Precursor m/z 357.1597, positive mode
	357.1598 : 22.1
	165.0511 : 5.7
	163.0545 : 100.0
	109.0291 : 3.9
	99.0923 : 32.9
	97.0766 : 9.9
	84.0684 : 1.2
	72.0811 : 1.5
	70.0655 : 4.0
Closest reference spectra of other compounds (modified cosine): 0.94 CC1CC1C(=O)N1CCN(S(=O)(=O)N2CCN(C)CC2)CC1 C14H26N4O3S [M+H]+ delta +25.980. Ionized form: [M+H]+. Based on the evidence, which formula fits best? C15H24N4O4S. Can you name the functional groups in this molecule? amide; tertiary amine; sulfonamide; piperazine; furan. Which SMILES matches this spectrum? Cc1ccoc1C(=O)N1CCN(S(=O)(=O)N2CCN(C)CC2)CC1. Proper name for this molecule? 1-methyl-4-{[4-(3-methylfuran-2-carbonyl)piperazin-1-yl]sulfonyl}piperazine. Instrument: Bruker timsTOF Pro 2. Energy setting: 20/40/60 eV combined. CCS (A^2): 171.9.
